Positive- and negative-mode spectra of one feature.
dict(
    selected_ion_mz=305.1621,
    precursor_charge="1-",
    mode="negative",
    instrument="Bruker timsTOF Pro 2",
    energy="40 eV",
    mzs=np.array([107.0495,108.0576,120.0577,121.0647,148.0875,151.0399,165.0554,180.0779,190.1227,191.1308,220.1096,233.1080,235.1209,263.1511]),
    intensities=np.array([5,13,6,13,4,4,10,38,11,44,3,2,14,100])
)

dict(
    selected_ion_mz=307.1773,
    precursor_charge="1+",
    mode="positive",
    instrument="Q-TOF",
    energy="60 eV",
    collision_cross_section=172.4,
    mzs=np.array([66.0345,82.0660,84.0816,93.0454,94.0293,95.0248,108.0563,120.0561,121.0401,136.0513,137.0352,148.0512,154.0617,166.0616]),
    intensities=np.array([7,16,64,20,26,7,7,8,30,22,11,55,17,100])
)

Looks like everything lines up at 306.1694 from 305.1621 as [M-H]-, 306.1700 from 307.1773 as [M+H]+ neutral.
Q: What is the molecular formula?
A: C15H22N4O3
Q: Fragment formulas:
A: from the [M+H]+ precursor, 166.0616 C7H8N3O2+, 148.0512 C7H6N3O+, 121.0401 C6H5N2O+, 94.0293 C5H4NO+, 84.0816 C5H10N+
Q: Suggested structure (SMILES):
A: CCOC(=O)c1cnc(NCC2CCN(C(C)=O)C2)nc1C
